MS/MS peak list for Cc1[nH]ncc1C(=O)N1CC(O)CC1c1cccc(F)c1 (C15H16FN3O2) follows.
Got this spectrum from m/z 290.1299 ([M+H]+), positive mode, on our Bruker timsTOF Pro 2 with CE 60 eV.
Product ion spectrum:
strong (>30%): 109.0403
medium (5-30%): 146.0534 [C10H7F+] 82.0290 [C4H4NO+]
weak (<5%): 127.0551 147.0610 [C10H8F+]
CCS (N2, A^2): 165.9
